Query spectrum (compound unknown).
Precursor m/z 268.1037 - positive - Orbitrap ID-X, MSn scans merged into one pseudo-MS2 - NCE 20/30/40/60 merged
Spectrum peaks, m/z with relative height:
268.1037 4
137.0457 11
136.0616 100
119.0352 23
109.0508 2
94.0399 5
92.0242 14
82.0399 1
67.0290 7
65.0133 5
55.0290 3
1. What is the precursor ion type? [M+H]+
2. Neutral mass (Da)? 267.0968
3. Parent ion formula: C10H14N5O4+
4. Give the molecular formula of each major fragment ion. 136.0616 C5H6N5+, 119.0352 C5H3N4+
5. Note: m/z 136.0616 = C5H6N5+
6. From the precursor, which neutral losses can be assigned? C5H8O4 (an anhydropentose) to 136.0616
7. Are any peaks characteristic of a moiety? 136.0616 = protonated adenine
8. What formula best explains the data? C10H13N5O4
9. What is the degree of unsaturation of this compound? 7
10. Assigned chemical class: Purine nucleosides
11. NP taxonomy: Carbohydrates; Nucleosides; Purine nucleos(t)ides
12. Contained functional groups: alcohol; imidazole; pyrimidine
13. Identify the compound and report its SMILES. Nc1ncnc2c1ncn2C1OC(CO)C(O)C1O
14. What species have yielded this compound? Crocus sativus, Ophiocordyceps sinensis, Panax ginseng and 57 more
